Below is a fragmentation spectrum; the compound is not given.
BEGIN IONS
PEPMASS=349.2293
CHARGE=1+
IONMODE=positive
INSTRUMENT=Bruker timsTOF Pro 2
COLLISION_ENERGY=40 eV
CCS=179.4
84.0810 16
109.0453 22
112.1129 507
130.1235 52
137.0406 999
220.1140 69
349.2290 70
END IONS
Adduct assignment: [M+H]+
Give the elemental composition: C20H29FN2O2
Annotation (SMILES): Cc1ccc(C(=O)N2CCC(OCCN3CCCCC3)CC2)c(F)c1
